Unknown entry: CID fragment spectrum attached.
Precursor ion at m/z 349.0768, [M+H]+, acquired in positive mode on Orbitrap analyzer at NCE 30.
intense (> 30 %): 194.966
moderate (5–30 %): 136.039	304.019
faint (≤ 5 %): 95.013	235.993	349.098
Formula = C17H17ClN2O2S
Smiles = CN(C)C(CNC(=O)c1sc2ccccc2c1Cl)c1ccco1
